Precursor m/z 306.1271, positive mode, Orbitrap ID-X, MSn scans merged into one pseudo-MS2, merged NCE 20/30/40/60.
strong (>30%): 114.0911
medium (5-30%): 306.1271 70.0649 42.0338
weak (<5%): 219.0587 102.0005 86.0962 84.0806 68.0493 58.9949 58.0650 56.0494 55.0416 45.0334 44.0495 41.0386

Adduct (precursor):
[M+H]+
State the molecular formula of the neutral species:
C15H19N3O2S
Give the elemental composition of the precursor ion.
C15H20N3O2S+
Which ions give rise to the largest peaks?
114.0911 C6H12NO+; 84.0806 C5H10N+; 70.0649 C4H8N+; 42.0338 C2H4N+
SMILES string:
Cc1ccc(-c2nnc(SCCN3CCOCC3)o2)cc1
